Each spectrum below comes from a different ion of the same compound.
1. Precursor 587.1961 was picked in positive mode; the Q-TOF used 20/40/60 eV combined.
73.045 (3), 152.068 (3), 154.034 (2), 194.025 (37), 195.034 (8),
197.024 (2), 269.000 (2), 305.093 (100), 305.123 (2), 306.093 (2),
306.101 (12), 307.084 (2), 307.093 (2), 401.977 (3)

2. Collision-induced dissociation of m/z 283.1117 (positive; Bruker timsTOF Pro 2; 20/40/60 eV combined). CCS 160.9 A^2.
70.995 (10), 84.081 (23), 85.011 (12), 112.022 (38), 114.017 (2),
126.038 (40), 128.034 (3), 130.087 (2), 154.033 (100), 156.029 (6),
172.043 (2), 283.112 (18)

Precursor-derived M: 282.1034 from 587.1961 as [2M+Na]+; 282.1044 from 283.1117 as [M+H]+.
formula: C13H18N2O3S
fragments: from the [M+H]+ precursor, 154.033 C7H8NOS+; 126.038 C6H8NS+; 112.022 C5H6NS+; 84.081 C5H10N+
smiles: C(=O)(O)C1(C)CCCN1C(=O)CCc1csc(C)n1
